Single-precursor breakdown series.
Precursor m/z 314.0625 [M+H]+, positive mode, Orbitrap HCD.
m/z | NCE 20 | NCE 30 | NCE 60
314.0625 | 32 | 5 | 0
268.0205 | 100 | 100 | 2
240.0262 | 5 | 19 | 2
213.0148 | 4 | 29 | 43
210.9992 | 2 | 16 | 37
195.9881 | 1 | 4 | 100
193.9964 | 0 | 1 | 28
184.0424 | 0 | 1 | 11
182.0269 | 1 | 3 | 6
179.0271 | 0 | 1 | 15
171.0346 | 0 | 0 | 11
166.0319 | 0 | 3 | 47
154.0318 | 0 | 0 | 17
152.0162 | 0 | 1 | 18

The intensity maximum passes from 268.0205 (C10H10N3O2S2+) at low energy to 195.9881 (C8H6NOS2+) at high energy.
{"fragments": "268.0205 C10H10N3O2S2+; 240.0262 C9H10N3OS2+; 213.0148 C8H9N2OS2+; 210.9992 C8H7N2OS2+; 195.9881 C8H6NOS2+; 193.9964 C8H6N2S2+; 179.0271 C8H7N2OS+", "formula": "C12H15N3O3S2", "smiles": "CCOC(=O)CSc1nc2sc(C)c(C)c2c(=O)n1N", "name": "ethyl [(3-amino-5,6-dimethyl-4-oxo-3,4-dihydrothieno[2,3-d]pyrimidin-2-yl)sulfanyl]acetate"}
